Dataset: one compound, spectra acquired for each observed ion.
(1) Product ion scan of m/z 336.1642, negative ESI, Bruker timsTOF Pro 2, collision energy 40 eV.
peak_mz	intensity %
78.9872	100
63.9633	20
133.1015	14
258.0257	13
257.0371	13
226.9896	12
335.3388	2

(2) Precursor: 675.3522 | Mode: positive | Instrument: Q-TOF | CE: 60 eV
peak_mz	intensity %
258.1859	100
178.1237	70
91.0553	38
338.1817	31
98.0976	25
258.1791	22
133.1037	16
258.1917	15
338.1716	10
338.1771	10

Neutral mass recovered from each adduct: 337.1715 from 336.1642 as [M-H]-; 337.1725 from 675.3522 as [2M+H]+.
Which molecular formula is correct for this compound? C18H27NO3S
What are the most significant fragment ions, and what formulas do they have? from the [M-H]- precursor, 133.1015 C10H13-, 78.9872 CH3O2S-, 63.9633 O2S-
Library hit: N-(3-methanesulfonylcyclohexyl)-2-phenylpentanamide
Propose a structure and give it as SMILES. CCCC(C(=O)NC1CCCC(S(C)(=O)=O)C1)c1ccccc1
